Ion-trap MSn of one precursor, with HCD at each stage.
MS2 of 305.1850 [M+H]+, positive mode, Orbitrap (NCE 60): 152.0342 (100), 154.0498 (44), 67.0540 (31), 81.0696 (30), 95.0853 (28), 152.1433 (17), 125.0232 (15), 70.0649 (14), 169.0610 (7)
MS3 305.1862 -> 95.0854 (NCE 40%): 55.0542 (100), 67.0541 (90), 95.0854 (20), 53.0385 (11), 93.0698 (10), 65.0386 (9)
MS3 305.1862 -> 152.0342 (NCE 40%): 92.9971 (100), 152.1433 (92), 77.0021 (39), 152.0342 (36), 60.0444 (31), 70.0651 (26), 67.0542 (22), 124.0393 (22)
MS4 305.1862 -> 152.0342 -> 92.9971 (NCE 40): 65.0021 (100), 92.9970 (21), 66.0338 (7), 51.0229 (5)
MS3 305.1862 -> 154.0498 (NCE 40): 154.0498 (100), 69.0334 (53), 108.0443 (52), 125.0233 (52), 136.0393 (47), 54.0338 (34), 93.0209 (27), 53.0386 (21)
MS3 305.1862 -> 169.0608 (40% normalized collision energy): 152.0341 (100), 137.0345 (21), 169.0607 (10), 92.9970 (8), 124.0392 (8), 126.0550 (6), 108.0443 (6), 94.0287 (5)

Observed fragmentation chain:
C17H25N2O3+ -(C10H14N2O3)-> C7H11+
C17H25N2O3+ -(C10H19N)-> C7H6NO3+ -(C2H5NO)-> C5HO2+
C17H25N2O3+ -(C10H17N)-> C7H8NO3+
C17H25N2O3+ -(C10H16)-> C7H9N2O3+
{"formula": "C17H24N2O3", "smiles": "COc1cc(=O)[nH]cc1C(=O)N1CCCC1C1CCCCC1"}
